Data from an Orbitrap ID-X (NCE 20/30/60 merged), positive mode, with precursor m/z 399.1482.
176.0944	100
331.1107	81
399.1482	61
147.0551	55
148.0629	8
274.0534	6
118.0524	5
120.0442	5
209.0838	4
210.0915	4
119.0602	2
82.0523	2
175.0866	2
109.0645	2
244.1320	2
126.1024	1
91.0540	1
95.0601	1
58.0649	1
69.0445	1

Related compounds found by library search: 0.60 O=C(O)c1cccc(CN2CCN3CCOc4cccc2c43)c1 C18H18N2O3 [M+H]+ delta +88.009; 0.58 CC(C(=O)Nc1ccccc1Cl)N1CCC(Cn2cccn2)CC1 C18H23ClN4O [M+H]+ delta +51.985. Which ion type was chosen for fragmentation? [M+H]+. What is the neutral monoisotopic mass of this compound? 398.1413. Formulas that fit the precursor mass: C20H22N4O3S (-0.8 ppm), C20H28ClO4P (-1.1 ppm), C21H15FN8 (+1.4 ppm), C11H21F2N8O4P (+4.5 ppm), C17H29ClF2N2S2 (-4.9 ppm); 71 CHNOPSFCl formulas within 5 ppm. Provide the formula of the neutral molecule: C20H22N4O3S. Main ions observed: 331.1107 C17H19N2O3S+, 274.0534 C14H12NO3S+, 176.0944 C10H12N2O+, 148.0629 C8H8N2O+, 147.0551 C8H7N2O+, 120.0442 C7H6NO+, 118.0524 C7H6N2+. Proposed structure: Cc1ccc(S(=O)(=O)Nc2ccccc2C(=O)NCCCn2ccnc2)cc1. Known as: N-[3-(1H-imidazol-1-yl)propyl]-2-{[(4-methylphenyl)sulfonyl]amino}benzamide.
